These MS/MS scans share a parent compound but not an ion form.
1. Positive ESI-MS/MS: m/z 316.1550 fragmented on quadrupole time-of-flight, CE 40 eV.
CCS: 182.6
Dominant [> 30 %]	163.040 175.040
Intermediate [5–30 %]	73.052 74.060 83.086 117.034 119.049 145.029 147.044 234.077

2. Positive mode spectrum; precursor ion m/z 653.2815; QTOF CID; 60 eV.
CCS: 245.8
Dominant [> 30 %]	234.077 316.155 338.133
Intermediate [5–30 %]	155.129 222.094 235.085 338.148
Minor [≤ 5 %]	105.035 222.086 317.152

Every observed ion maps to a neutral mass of 315.1477 from 316.1550 as [M+H]+, 315.1461 from 653.2815 as [2M+Na]+.
formula: C18H21NO4
fragments: from the [M+H]+ precursor, 175.040 C10H7O3+; 163.040 C9H7O3+; 147.044 C9H7O2+; 145.029 C9H5O2+; 74.060 C3H8NO+
smiles: CN(C(=O)COc1ccc2ccc(=O)oc2c1)C1CCCCC1
